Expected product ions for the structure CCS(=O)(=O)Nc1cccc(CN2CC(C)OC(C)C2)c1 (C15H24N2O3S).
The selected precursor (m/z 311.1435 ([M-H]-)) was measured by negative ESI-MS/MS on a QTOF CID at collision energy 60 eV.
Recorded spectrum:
92.050;6 C6H6N-, 102.036;7 C7H4N-, 103.043;8 C7H5N-, 105.059;100 C7H7N-, 120.045;12
217.134;9 C13H17N2O-, 219.149;10 C13H19N2O-, 219.154;6
